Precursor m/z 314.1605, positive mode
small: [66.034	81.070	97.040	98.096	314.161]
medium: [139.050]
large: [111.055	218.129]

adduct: [M+H]+
formula: C16H19N5O2
smiles: Cc1cnc(C(=O)N2CCC(COc3ncccn3)CC2)cn1
instrument: Orbitrap ID-X
collision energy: merged NCE 15/20/60
